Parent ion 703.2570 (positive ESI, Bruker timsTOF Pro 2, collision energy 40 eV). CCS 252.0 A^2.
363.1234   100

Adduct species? [2M+Na]+. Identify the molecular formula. C18H17FN4O2.
